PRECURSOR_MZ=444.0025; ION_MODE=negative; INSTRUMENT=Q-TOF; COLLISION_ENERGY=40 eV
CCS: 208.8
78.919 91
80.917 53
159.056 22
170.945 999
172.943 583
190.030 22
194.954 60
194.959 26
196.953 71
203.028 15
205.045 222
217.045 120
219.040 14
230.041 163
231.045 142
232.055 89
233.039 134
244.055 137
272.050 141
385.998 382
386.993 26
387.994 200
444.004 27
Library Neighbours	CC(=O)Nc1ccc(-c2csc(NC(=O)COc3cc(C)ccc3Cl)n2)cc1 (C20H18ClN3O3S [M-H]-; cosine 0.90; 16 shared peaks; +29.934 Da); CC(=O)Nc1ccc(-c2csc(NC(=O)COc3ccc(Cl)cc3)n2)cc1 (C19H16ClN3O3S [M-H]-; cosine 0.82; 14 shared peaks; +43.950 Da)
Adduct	[M-H]-
Neutral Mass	445.0096
Formula	C19H16BrN3O3S
Fragments	385.998 C17H13BrN3OS-, 272.050 C13H10N3O2S-, 230.041 C11H8N3OS-, 205.045 C10H9N2OS-, 170.945 C6H4BrO-
Diagnostic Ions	78.919 = bromide
Smiles	C(C)(=O)Nc1ccc(-c2csc(NC(=O)COc3ccc(Br)cc3)n2)cc1
